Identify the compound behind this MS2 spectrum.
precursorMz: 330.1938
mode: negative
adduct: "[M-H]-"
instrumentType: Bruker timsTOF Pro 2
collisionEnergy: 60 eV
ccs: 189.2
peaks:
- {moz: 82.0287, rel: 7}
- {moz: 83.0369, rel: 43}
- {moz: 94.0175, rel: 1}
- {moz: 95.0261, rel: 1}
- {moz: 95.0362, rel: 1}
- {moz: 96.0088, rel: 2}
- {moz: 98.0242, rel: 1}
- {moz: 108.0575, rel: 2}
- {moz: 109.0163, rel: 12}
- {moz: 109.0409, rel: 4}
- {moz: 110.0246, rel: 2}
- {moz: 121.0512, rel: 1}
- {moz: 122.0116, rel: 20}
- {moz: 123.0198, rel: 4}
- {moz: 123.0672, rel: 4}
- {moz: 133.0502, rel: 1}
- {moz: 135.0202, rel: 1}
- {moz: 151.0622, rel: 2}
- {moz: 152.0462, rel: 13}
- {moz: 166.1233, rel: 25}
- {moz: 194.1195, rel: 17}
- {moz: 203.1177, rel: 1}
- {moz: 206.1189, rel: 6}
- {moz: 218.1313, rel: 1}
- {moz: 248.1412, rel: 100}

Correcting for [M-H]-, the parent compound comes out at 330.1938 + 1.0073 = 331.2011 Da.
At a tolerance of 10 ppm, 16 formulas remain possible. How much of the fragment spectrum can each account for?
C17H25N5O2 +0.8 ppm, 100%
C14H26FN5O3 -2.7 ppm, 99%
C12H26ClN9 +3.3 ppm, 98%
C15H30N3O3P -4.2 ppm, 63%
Fragments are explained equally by C17H25N5O2 and C14H26FN5O3; identified formula C17H25N5O2 (+0.8 ppm, RDBE 8).
Major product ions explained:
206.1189 C12H16NO2-, loss of C5H8N4
194.1195 C11H16NO2-, loss of C6H8N4
166.1233 C10H16NO-, loss of C7H8N4O
109.0409 C5H5N2O-, loss of C12H19N3O
109.0163 C3HN4O-, loss of C14H23NO
83.0369 C2H3N4-, loss of C15H21NO2
82.0287 C4H4NO-, loss of C13H20N4O
Possible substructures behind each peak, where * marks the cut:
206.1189 *C(=O)C1CC(=O)N(C2CCC(C)CC2)C1
194.1195 *C(=O)C1CC(=O)N(C2CCC(*)CC2)C1
109.0163 *C(=O)Nc1nncn1*
83.0369 *Nc1nncn1*
Everything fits CC1CCC(N2CC(C(=O)Nc3nncn3C3CC3)CC2=O)CC1, a C17H25N5O2 molecule.
